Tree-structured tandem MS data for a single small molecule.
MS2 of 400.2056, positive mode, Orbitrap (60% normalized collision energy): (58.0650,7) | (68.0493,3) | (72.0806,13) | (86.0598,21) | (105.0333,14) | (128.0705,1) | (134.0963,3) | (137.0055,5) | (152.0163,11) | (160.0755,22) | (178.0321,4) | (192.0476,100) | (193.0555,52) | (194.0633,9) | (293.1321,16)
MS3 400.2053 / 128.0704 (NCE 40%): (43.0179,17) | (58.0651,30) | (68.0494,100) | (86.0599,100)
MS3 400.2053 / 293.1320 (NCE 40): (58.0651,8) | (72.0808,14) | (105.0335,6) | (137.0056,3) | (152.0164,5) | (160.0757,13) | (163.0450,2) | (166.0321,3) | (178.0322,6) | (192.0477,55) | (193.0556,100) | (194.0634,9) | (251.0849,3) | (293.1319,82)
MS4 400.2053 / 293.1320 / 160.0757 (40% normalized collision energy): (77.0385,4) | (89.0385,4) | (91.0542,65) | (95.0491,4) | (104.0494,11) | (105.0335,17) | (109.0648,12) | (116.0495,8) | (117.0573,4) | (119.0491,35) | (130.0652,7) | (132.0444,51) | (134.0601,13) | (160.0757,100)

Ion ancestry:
C22H30N3O2S+, minus C7H9N gives C15H21N2O2S+, minus C5H11NOS gives C10H10NO+
Which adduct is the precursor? [M+H]+. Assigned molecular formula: C22H29N3O2S. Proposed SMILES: CC(C)NC(=O)CSc1ccccc1C(=O)N(C)CCN(C)c1ccccc1.
